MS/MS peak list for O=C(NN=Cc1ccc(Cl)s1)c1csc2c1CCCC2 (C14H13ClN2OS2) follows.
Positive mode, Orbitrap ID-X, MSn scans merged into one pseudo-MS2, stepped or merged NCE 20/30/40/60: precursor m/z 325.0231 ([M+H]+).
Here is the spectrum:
<72.9838, 57>
<97.0106, 66> (C5H5S+)
<103.0541, 12>
<108.9979, 15> (C5H3NS+)
<130.9715, 18>
<137.0418, 20> (C8H9S+)
<139.0575, 62> (C8H11S+)
<143.9669, 58> (C5H3ClNS+)
<164.0528, 12> (C9H10NS+)
<165.0368, 100> (C9H9OS+)
<186.9726, 30> (C6H4ClN2OS+)
<325.0225, 97> (C14H14ClN2OS2+)
